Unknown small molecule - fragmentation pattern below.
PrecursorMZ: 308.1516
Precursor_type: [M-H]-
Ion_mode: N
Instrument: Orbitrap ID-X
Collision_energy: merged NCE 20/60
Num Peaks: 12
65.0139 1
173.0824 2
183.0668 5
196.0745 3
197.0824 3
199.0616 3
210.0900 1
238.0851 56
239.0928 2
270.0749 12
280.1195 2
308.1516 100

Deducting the [M-H]- adduct from the precursor gives 308.1516 + 1.0073 = 309.1589 Da.
11 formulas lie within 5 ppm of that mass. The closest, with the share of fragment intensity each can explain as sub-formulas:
C9H20F5N5O +0.2 ppm, 78%
C17H19N5O -0.3 ppm, 87%
C13H24FNO6 +0.4 ppm, 83%
C9H21ClFN9 -1.2 ppm, 71%
Given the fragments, C17H19N5O is the most plausible formula (-0.3 ppm; RDBE 11).
The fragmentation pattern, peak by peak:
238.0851 C13H10N4O-, loss of C4H8N
199.0616 C10H7N4O-, loss of C7H11N
197.0824 C11H9N4-, loss of C6H9NO
196.0745 C11H8N4-, loss of C6H10NO
183.0668 C10H7N4-, loss of C7H11NO
Assigned: 2-(3-METHYLPHENYL)-5-[(PYRROLIDIN-1-YL)METHYL]-4H,7H-[1,2,4]TRIAZOLO[1,5-A]PYRIMIDIN-7-ONE / C17H19N5O / C(c1cc(=O)n2[nH]c(-c3cccc(C)c3)nc2n1)N1CCCC1
